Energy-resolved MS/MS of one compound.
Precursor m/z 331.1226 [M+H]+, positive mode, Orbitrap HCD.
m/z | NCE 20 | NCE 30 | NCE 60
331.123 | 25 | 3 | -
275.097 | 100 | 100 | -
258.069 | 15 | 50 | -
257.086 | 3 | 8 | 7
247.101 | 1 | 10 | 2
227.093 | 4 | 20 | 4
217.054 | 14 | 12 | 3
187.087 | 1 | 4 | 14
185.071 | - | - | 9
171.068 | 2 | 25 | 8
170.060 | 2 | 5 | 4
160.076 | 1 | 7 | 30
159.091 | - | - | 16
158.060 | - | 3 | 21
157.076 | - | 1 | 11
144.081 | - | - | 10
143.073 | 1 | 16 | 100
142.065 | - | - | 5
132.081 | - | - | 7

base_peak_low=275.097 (C13H15N4OS+); base_peak_high=143.073 (C10H9N+)
{"formula": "C16H18N4O2S", "smiles": "c12ccccc1N(C(=O)CC)C(CC)Oc1nc(SC)nnc1-2"}
